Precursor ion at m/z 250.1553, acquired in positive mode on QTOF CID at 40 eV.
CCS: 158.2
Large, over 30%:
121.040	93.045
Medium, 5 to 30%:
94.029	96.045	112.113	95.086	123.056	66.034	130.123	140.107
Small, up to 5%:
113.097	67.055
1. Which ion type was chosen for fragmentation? [M+H]+
2. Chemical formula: C13H19N3O2
3. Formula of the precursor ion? C13H20N3O2+
4. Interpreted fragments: 123.056 C6H7N2O+; 121.040 C6H5N2O+; 112.113 C7H14N+; 96.045 C5H6NO+; 95.086 C7H11+; 94.029 C5H4NO+; 93.045 C5H5N2+; 66.034 C4H4N+
5. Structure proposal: CCC1(CO)CCCN1C(=O)c1cncnc1C
